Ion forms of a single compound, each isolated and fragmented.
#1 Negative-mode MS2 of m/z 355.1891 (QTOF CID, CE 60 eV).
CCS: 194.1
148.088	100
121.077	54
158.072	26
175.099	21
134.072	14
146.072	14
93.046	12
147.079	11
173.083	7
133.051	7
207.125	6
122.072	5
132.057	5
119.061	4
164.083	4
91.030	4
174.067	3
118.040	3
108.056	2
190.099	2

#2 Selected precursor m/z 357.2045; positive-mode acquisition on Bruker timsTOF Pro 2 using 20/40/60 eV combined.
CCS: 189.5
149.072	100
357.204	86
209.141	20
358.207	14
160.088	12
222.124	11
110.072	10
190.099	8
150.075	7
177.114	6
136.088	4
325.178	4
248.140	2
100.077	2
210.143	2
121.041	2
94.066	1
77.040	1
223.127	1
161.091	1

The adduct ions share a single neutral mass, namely 356.1964 from 355.1891 as [M-H]-, 356.1972 from 357.2045 as [M+H]+.
Q: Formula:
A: C18H24N6O2
Q: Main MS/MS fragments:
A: from the [M-H]- precursor, 175.099 C9H11N4-; 158.072 C9H8N3-; 148.088 C8H10N3-; 134.072 C7H8N3-; 121.077 C7H9N2-
Q: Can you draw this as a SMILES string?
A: COC1CC(c2nc(C3CC3)n[nH]2)N(C(=O)c2[nH]nc3c2CCCC3)C1
